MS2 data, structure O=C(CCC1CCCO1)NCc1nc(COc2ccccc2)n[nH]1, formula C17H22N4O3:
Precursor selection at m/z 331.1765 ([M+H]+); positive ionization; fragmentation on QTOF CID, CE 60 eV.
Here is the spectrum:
strong (>30%): 85.029 [C4H5O2+] 81.070 [C6H9+] 79.055 [C6H7+] 107.050 [C7H7O+]
medium (5-30%): 81.034 [C5H5O+] 77.039 [C6H5+] 127.076 [C7H11O2+] 95.048 [C6H7O+]
Collision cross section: 186.5
